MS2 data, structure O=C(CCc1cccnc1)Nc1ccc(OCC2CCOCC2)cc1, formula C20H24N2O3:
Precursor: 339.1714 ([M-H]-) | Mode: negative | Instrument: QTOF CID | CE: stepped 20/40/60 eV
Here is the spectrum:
78.0353	10	C5H4N-
106.0306	14	C6H4NO-
107.0379	8	C6H5NO-
134.0252	96	C7H4NO2-
196.0773	73	C13H10NO-
240.0908	93	C14H12N2O2-
339.1718	100	C20H23N2O3-
CCS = 198.4
